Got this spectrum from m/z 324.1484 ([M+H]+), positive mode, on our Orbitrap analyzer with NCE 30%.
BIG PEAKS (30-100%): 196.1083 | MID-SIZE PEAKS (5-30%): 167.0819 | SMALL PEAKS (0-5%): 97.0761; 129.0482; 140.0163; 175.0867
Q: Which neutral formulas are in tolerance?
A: C14H21N5O2S (-1.5 ppm), C12H15F2N9 (-2.2 ppm), C13H25NO6S (+2.7 ppm), C11H22FN5O3S (-5.0 ppm); 16 CHNOPSFCl formulas within 5 ppm
Q: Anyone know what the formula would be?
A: C14H21N5O2S
Q: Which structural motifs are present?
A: imide, tertiary amine, urea, piperazine
Q: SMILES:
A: C(C)(C)c1nsc(CN2CCN3C(=O)N(CC)C(=O)C3C2)n1
